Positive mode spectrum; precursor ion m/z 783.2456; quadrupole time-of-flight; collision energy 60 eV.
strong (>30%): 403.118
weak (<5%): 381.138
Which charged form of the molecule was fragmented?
[2M+Na]+
Provide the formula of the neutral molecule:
C20H17FN4O3
